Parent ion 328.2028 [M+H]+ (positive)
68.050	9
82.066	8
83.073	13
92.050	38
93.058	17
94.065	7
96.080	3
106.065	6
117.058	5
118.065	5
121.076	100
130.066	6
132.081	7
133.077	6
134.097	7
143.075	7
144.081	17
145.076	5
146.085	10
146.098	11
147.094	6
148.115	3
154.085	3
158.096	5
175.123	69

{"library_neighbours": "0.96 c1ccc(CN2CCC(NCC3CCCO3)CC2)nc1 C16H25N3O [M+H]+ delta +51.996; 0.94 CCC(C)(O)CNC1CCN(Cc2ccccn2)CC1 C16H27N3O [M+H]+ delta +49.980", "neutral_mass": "327.1947", "formula": "C19H25N3O2", "smiles": "COc1cc(NC2CCN(Cc3ccccn3)CC2)cc(OC)c1", "instrument": "Bruker timsTOF Pro 2", "collision_energy": "40 eV", "ccs": "186.7"}
